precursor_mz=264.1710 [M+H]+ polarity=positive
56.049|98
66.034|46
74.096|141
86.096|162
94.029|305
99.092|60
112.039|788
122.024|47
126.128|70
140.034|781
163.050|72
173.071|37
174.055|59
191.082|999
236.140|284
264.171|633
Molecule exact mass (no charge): 263.1634. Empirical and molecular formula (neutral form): C14H21N3O2. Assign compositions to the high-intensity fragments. 236.140 C12H18N3O2+; 191.082 C10H11N2O2+; 94.029 C5H4NO+; 86.096 C5H12N+; 74.096 C4H12N+. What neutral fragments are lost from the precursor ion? C2H4 (ethylene) to 236.140, C4H11N (diethylamine) to 191.082. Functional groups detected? amide, tertiary amine, pyridine, pyrrolidine. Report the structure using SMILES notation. CCN(CC)C1CCN(C(=O)c2cccc(=O)[nH]2)C1. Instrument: Orbitrap ID-X, MSn scans merged into one pseudo-MS2. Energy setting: stepped or merged NCE 20/30/40/60.
